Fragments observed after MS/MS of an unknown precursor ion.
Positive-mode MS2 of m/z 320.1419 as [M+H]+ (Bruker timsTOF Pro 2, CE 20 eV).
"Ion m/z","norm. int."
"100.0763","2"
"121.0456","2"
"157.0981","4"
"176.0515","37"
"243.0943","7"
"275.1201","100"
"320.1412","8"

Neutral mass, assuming [M+H]+: 320.1419 - 1.0073 = 319.1346 Da.
formula_candidates=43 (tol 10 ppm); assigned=C16H18FN3O3; error=+4.4 ppm; rdbe=9
Peak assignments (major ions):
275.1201 C15H16FN2O2+, loss of formamide (or NH3 + CO) (CH3NO)
243.0943 C14H12FN2O+, loss of C2H7NO2
176.0515 C10H7FNO+, loss of C6H12N2O2
157.0981 C7H13N2O2+, loss of C9H6FNO
Compound: COC1CC(C(N)=O)N(Cc2ncc(-c3cccc(F)c3)o2)C1; Formula: C16H18FN3O3
